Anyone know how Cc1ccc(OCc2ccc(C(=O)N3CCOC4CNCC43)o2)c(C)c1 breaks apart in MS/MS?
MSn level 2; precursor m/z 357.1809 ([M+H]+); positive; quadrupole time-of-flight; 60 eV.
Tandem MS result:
105.0705 186 C8H9+
129.0706 216
130.0784 290
135.0807 222 C9H11O+
145.1016 274 C11H13+
155.0862 156 C12H11+
158.0731 999 C11H10O+
173.0960 177 C12H13O+
Collision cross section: 181.2
